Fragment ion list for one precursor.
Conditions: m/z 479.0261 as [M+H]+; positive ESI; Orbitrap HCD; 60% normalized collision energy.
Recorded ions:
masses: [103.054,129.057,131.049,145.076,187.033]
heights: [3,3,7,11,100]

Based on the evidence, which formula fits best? C21H17Cl3N4OS
Identify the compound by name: salubrinal
Suggested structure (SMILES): O=C(C=Cc1ccccc1)NC(NC(=S)Nc1cccc2cccnc12)C(Cl)(Cl)Cl
